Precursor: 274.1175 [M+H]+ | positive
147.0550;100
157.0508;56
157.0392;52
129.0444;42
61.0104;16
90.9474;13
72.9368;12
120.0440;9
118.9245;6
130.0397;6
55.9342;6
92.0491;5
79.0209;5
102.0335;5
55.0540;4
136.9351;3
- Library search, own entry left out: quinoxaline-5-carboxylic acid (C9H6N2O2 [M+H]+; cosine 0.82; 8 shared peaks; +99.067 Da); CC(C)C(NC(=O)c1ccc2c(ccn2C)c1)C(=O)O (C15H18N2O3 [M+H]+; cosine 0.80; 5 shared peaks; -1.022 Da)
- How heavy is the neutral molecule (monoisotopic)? 273.1113
- So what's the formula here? C14H15N3O3
- Annotated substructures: carboxylic acid; amide; benzene ring
- Enter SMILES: O=C(O)CCCCNC(=O)c1ccc2nccnc2c1
- Instrument: Orbitrap ID-X
- CE: 60% (normalized)
